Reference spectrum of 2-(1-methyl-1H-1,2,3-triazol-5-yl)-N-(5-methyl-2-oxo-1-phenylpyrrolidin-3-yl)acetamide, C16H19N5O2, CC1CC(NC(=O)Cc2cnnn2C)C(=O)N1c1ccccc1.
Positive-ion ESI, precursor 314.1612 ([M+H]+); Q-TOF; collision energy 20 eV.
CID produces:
286.1555[100]|314.1618[21] C16H20N5O2+|139.0874[18] C7H11N2O+|191.1185[14] C11H15N2O+|174.0924[11] C11H12NO+|124.0512[8] C5H6N3O+|96.0449[7] C5H6NO+|120.0812[6] C8H10N+
CCS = 177.9
